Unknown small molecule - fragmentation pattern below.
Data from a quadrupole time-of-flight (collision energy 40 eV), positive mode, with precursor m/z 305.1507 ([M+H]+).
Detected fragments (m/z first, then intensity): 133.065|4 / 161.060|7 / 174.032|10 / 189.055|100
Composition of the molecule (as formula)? C16H20N2O4
Proposed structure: COc1ccc2oc(C)c(C(=O)NCCC(=O)N(C)C)c2c1
